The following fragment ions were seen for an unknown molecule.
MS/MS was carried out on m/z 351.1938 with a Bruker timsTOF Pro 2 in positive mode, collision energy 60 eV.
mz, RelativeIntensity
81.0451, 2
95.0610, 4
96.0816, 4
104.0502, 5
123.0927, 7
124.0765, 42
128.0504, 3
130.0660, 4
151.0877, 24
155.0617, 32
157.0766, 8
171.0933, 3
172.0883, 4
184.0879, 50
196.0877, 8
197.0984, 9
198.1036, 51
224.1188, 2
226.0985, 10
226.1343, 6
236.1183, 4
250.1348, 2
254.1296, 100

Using [M+H]+, the arithmetic 351.1938 - 1.0073 gives 350.1865 Da for M.
41 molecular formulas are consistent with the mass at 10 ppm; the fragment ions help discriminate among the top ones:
C16H23FN6O2 -0.4 ppm, 66%
C19H22N6O +2.9 ppm, 97%
C11H26N8O3S +4.8 ppm, 84%
Chosen: C19H22N6O. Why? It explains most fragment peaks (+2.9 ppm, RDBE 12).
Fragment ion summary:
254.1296 C15H16N3O+, loss of C4H7N3
226.0985 C13H12N3O+, loss of C6H11N3
198.1036 C12H12N3+, loss of C7H11N3O
184.0879 C11H10N3+, loss of C8H13N3O
157.0766 C10H9N2+, loss of C9H14N4O
155.0617 C10H7N2+, loss of C9H16N4O
151.0877 C8H11N2O+, loss of C11H12N4
Parts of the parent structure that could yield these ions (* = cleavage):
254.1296 *C1(O)CCCN(c2ccnc(-c3ccccc3)n2)C1
157.0766 *c1ccnc(-c2ccccc2)n1
155.0617 *c1ccnc(-c2ccccc2)n1
Structure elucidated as Cn1cnnc1CC1(O)CCCN(c2ccnc(-c3ccccc3)n2)C1; its formula is C19H22N6O.
